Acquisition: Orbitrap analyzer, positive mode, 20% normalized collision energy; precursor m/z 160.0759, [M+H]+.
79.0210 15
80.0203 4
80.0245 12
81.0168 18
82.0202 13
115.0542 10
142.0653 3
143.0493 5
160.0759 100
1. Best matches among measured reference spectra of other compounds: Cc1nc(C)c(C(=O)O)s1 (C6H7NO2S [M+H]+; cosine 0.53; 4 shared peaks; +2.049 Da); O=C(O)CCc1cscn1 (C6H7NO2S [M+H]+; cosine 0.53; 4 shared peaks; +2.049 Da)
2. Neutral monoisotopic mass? 159.0684
3. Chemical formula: C10H9NO
4. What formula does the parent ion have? C10H10NO+
5. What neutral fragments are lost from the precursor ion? H3N (ammonia) to 143.0493
6. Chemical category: Benzenoids > Indanes > Indanones
7. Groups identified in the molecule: ketone; benzene ring
8. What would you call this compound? Drinidene
9. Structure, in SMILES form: c12ccccc1C(=O)C(=CN)C2
